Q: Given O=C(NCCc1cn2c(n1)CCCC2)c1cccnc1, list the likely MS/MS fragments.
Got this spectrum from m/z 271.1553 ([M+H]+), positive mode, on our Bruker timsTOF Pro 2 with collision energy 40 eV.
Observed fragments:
MAJOR (over 30%): 149.1081 [C9H13N2+]
MODERATE (5 to 30%): 78.0346 [C5H4N+]	106.0294 [C6H4NO+]	107.0612 [C6H7N2+]	108.0687 [C6H8N2+]
MINOR (up to 5%): 136.1001 [C8H12N2+]
Ion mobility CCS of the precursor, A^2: 167.4
